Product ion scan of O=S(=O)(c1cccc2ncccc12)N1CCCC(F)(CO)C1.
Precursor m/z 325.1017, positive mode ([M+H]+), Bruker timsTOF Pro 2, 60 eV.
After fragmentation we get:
mass/charge: 77.040; 102.047; 103.052; 128.050; 129.058; 146.061
rel. int.: 0.03; 0.11; 0.08; 0.09; 1.00; 0.04
assignment: C3H6FO+; C5H7FO+; -; -; -; -
